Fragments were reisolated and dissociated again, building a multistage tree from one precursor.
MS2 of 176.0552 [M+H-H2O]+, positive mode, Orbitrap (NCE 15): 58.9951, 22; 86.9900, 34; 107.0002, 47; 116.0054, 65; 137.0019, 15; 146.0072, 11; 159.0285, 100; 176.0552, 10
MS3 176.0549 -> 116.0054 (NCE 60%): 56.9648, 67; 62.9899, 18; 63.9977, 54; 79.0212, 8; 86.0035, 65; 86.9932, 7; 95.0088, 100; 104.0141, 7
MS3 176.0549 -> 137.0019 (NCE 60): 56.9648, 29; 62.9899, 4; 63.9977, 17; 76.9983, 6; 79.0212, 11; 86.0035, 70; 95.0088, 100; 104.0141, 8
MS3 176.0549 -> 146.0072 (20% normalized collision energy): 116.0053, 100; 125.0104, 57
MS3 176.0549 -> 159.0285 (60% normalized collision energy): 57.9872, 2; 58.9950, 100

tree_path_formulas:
C5H11BNO3S+ -(C2H6)-> C3H5BNO3S+
C5H11BNO3S+ -(H3N)-> C5H8BO3S+
Question: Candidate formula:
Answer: C5H12BNO4S
Question: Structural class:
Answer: Amino acids, peptides, and analogues
Question: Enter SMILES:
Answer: NC(CSCCB(O)O)C(=O)O
Question: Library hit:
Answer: S-(2-boronoethyl)-L-cysteine
